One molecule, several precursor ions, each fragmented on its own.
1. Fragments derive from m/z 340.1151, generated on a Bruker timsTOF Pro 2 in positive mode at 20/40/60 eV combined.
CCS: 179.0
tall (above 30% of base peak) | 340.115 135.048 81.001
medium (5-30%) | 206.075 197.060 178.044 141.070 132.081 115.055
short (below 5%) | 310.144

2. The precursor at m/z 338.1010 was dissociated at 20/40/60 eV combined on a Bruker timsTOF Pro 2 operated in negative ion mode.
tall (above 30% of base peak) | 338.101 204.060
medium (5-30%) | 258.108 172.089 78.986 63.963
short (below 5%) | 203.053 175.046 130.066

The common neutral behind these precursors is 339.1078 from 340.1151 as [M+H]+; 339.1083 from 338.1010 as [M-H]-.
Question: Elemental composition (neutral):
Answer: C15H21N3O2S2
Question: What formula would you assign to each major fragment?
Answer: from the [M-H]- precursor, 258.108 C14H16N3S-; 204.060 C10H10N3S-; 172.089 C10H10N3-; 78.986 CH3O2S-; 63.963 O2S-
Question: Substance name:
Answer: 3-(4-ethylphenyl)-5-[(3-methanesulfonyl-2-methylpropyl)sulfanyl]-4H-1,2,4-triazole
Question: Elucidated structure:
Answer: CCc1ccc(-c2nnc(SCC(C)CS(C)(=O)=O)[nH]2)cc1
